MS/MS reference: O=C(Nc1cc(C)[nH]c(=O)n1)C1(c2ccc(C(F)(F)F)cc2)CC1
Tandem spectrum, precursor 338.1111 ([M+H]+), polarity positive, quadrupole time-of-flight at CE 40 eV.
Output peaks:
S (above 30% of base peak): 165.052, 185.058 [C10H8F3+]. M (5-30%): 116.063, 145.046. W (below 5%): 164.044, 183.043 [C10H6F3+], 115.055.
Ion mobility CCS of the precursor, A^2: 178.4
